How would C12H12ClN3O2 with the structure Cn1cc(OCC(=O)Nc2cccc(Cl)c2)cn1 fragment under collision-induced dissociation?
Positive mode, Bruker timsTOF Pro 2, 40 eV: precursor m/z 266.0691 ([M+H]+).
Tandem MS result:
m/z = 91.0545 | RelativeIntensity = 100; m/z = 168.0216 | RelativeIntensity = 92; m/z = 140.0266 | RelativeIntensity = 80; m/z = 99.0558 | RelativeIntensity = 73; m/z = 133.0525 | RelativeIntensity = 64; m/z = 111.0557 | RelativeIntensity = 46; m/z = 105.0570 | RelativeIntensity = 26; m/z = 126.0230 | RelativeIntensity = 24; m/z = 104.0499 | RelativeIntensity = 22
